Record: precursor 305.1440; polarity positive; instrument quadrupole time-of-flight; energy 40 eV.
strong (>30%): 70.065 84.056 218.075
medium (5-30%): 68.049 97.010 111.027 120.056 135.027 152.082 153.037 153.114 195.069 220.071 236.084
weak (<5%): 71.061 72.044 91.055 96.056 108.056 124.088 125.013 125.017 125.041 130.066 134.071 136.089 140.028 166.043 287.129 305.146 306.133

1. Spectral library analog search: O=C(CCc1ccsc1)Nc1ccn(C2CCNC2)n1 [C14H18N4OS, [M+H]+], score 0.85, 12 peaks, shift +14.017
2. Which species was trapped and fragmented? [M+H]+
3. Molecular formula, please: C15H20N4OS
4. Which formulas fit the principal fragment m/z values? 236.084 C11H14N3OS+; 218.075 C11H12N3S+; 153.114 C7H13N4+; 153.037 C8H9OS+; 135.027 C8H7S+; 111.027 C6H7S+; 84.056 C3H6N3+; 70.065 C4H8N+
5. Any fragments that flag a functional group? 70.065 = pyrrolinium (proline/pyrrolidine immonium)
6. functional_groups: amide, secondary amine, pyrrolidine, thiophene, pyrazole
7. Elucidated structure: O=C(CCCc1cccs1)Nc1ccn(C2CCNC2)n1
